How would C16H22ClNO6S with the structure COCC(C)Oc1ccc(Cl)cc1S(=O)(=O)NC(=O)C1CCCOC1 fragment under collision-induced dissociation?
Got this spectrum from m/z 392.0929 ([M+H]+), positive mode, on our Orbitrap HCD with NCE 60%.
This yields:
Minor [0-5%] at m/z 41.0384, 53.0019, 55.0540, 57.0332.
Intermediate [5-30%] at m/z 43.0177, 57.0696, 85.0644.
Dominant [30-100%] at m/z 45.0333, 67.0539, 73.0644.
